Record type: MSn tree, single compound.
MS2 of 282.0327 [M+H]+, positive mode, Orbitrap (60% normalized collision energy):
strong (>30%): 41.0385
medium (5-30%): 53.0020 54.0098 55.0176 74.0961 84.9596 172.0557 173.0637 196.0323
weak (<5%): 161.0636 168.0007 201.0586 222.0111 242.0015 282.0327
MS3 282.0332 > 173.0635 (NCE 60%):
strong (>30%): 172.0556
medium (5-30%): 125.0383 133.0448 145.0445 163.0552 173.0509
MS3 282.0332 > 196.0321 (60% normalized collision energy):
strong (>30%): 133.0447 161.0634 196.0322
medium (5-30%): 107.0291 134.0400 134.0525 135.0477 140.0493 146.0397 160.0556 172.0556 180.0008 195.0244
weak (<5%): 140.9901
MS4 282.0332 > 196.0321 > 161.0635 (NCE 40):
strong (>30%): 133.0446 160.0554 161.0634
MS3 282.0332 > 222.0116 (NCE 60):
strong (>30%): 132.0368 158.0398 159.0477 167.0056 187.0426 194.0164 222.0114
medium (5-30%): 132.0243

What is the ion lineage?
C13H10ClFNO3+ -(C2H2ClO3)-> C11H8FN+
C13H10ClFNO3+ -(C3H2O3)-> C10H8ClFN+ -(Cl)-> C10H8FN+
C13H10ClFNO3+ -(C2H4O2)-> C11H6ClFNO+
FORMULA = C13H9ClFNO3
SMILES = O=C(O)c1cn(C2CC2)c2cc(Cl)c(F)cc2c1=O
